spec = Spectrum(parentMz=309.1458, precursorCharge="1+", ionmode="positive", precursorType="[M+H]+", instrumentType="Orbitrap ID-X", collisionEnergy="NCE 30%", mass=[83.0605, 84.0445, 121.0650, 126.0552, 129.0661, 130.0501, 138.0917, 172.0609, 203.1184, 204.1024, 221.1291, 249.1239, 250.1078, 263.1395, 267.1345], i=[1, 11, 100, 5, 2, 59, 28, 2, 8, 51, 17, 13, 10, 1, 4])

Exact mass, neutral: 308.1372
Elemental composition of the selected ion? C15H21N2O5+
Formula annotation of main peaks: 250.1078 C13H16NO4+; 249.1239 C13H17N2O3+; 221.1291 C12H17N2O2+; 204.1024 C12H14NO2+; 138.0917 C8H12NO+; 130.0501 C5H8NO3+; 121.0650 C8H9O+; 84.0445 C4H6NO+
Interpret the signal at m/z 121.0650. C8H9O+
Give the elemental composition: C15H20N2O5
Compound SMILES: C(CNC(=O)C(CCC(=O)O)NC(C)=O)c1ccc(O)cc1
